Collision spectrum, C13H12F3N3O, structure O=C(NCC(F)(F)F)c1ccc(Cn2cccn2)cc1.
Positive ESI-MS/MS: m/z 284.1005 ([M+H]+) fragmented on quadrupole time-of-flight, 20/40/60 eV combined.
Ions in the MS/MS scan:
(89.0390 0.093) C7H5+ / (90.0471 0.280) / (118.0422 0.109) / (119.0738 0.118) / (168.0628 0.088) /
(188.0691 0.646) C9H9F3N+ / (216.0638 1.000) C10H9F3NO+ / (284.1010 0.105) C13H13F3N3O+
